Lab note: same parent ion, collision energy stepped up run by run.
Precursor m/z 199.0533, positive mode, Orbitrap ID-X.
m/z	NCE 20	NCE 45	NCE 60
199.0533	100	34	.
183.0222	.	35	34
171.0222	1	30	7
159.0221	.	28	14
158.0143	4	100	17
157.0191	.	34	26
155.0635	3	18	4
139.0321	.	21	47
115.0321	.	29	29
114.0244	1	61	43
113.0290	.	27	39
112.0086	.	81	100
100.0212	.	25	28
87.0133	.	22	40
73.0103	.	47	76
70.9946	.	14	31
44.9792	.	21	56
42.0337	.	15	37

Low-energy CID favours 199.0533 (C8H11N2O2S+), whereas high-energy CID favours 112.0086 (C4H4N2S+).
- Fragmented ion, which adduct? [M+H]+
- Identify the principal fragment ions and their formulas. 183.0222 C7H7N2O2S+, 171.0222 C6H7N2O2S+, 159.0221 C5H7N2O2S+, 158.0143 C5H6N2O2S+, 155.0635 C7H11N2S+, 139.0321 C6H7N2S+, 115.0321 C4H7N2S+, 114.0244 C4H6N2S+
- What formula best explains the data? C8H10N2O2S
- SMILES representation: Cc1nc(NC2CC2)sc1C(=O)O
